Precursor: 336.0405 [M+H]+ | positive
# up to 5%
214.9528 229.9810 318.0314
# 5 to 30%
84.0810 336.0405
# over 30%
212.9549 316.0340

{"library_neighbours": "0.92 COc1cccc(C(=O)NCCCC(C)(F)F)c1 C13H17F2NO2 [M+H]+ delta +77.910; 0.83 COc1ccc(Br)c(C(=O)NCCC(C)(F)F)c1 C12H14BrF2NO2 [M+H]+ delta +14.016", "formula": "C13H16BrF2NO2", "fragments": "316.0340 C13H16BrFNO2+; 212.9549 C8H6BrO2+; 84.0810 C5H10N+", "neutral_losses": "FH (hydrogen fluoride) to 316.0340", "smiles": "c1(OC)ccc(Br)c(C(=O)NCCCC(C)(F)F)c1", "name": "2-bromo-N-(4,4-difluoropentyl)-5-methoxybenzamide", "instrument": "Bruker timsTOF Pro 2", "collision_energy": "20 eV", "ccs": "160.1"}
